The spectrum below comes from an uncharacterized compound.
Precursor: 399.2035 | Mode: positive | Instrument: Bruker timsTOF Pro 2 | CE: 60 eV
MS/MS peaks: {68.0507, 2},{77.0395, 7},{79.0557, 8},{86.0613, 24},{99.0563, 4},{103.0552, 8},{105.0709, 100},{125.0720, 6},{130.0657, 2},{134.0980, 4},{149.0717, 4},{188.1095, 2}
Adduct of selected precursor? [M+H]+
What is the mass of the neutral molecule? 398.1954
Best-matching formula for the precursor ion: C21H27N4O4+
Exercise: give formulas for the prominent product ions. 105.0709 C8H9+, 86.0613 C4H8NO+, 79.0557 C6H7+
Give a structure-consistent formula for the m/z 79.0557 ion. C6H7+
m/z 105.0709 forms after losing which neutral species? C13H18N4O4
Notable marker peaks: 77.0395 = phenyl
Top-ranked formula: C21H26N4O4
RDBE: 11
What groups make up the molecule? amide; lactam; alcohol; benzene ring; pyrrolidine
Structure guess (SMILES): CCc1nnc(C2CC(O)CN2C(=O)C2CC(=O)N(CCc3ccccc3)C2)o1
Compound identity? 4-[(2R,4R)-2-(5-ethyl-1,3,4-oxadiazol-2-yl)-4-hydroxypyrrolidine-1-carbonyl]-1-(2-phenylethyl)pyrrolidin-2-one
